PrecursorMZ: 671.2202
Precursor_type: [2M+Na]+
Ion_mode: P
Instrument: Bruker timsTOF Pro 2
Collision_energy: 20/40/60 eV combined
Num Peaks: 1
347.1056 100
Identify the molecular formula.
C15H18ClFN4O
